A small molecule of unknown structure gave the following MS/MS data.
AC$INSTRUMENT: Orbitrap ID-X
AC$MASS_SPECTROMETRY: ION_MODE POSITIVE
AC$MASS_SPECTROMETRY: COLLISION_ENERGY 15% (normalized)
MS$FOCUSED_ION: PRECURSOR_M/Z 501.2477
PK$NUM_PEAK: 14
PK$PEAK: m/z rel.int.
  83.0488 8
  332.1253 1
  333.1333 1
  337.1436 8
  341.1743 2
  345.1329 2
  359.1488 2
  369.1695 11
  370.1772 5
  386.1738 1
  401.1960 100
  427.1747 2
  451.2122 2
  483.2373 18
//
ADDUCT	[M+H]+
NEUTRAL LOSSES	H2O (water) to 483.2373
FORMULA	C28H36O8
NP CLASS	Shikimates and Phenylpropanoids > Lignans > Dibenzocyclooctadienes lignans
GROUPS	ester; alcohol; methoxy; benzene ring
SMILES	CC=C(C)C(=O)Oc1c(OC)c(OC)cc2c1-c1c(cc(OC)c(OC)c1OC)CC(C)(O)C(C)C2
REPORTED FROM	Schisandra chinensis
